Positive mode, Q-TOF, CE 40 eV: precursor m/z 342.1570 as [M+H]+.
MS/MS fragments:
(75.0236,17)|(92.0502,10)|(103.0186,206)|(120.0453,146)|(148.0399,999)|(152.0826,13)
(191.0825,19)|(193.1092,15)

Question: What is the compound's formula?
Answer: C17H19N5O3
Question: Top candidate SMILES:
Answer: COc1ccnc(N2CCN(C(=O)c3ccc(C(N)=O)cc3)CC2)n1
